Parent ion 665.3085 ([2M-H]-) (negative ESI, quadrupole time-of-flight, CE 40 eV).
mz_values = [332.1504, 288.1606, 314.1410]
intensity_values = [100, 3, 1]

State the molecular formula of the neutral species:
C18H23NO5
Compound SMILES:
O=C(O)C1CCCC(C(=O)NCCc2ccc3c(c2)OCCO3)C1
